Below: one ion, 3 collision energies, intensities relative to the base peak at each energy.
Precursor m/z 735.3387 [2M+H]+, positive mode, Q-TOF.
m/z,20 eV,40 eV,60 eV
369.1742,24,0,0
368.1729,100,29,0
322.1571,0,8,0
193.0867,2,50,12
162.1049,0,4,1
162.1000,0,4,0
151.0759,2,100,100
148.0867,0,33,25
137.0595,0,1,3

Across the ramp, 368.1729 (C19H22N5O3+) is the base peak at the low end and 151.0759 (C9H11O2+) at the high end.
Formula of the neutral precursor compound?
C19H21N5O3
Structure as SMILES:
COc1ccc(CCC(=O)Nc2cc(-n3cnnn3)ccc2C)cc1OC
